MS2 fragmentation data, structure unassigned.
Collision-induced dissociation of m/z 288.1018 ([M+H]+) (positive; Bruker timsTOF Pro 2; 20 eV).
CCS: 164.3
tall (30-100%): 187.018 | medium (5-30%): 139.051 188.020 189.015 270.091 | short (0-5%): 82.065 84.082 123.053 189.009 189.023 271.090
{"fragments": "270.091 C11H16N3O3S+, 187.018 C6H7N2O3S+", "neutral_losses": "H2O (water) to 270.091", "formula": "C11H17N3O4S", "rdbe": "5", "smiles": "Cn1cc(S(=O)(=O)N2CCC(C)(O)C2)cc1C(N)=O", "name": "4-[(3-hydroxy-3-methylpyrrolidin-1-yl)sulfonyl]-1-methyl-1H-pyrrole-2-carboxamide"}
